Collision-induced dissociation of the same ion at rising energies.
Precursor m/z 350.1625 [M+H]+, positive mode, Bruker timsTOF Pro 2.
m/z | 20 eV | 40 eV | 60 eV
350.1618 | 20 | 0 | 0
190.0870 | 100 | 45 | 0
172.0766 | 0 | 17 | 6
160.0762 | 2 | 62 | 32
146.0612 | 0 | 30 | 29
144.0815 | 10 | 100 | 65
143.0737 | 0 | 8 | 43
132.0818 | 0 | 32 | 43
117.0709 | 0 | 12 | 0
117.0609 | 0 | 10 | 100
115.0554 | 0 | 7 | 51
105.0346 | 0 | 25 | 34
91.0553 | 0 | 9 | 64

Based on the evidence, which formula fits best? C19H19N5O2
Connectivity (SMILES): c1(NC(=O)c2ccccc2N2CCOCC2)ccc(-c2nnc[nH]2)cc1
What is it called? 2-(morpholin-4-yl)-N-[4-(4H-1,2,4-triazol-3-yl)phenyl]benzamide
